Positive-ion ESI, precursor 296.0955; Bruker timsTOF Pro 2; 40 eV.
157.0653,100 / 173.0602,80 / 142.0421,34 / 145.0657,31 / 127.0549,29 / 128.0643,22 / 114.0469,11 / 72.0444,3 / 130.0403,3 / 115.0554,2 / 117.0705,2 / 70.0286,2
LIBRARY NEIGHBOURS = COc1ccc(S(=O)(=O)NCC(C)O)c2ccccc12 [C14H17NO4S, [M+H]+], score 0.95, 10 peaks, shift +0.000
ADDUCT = [M+H]+
FORMULA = C14H17NO4S
SMILES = COc1ccc(S(=O)(=O)NC(C)CO)c2ccccc12
